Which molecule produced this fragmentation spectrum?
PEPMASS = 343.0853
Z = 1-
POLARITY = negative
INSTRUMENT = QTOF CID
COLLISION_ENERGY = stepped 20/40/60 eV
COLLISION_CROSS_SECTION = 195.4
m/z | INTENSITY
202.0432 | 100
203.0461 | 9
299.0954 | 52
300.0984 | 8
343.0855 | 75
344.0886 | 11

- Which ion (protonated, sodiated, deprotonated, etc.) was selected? [M-H]-
- What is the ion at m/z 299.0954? C17H16ClN2O-
- Best-fit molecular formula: C18H17ClN2O3
- Structure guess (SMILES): C1CC(C(=O)O)CN1C(=O)c1cc(C2CC2)nc2ccc(Cl)cc12
